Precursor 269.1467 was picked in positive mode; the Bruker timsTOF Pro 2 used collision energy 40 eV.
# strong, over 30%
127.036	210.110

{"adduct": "[M+H]+", "candidate_formulas": "C16H22ClF (+0.1 ppm), C14H18F2N2O (+2.6 ppm), C12H23F2O2P (-3.5 ppm), C14H21FN2S (-5.7 ppm), C10H25N2O2PS (+7.4 ppm); 17 CHNOPSFCl formulas within 10 ppm", "formula": "C14H18F2N2O", "fragments": "210.110 C12H14F2N+, 127.036 C7H5F2+", "smiles": "c1(F)cccc(F)c1CN1CCCCC1CC(N)=O"}
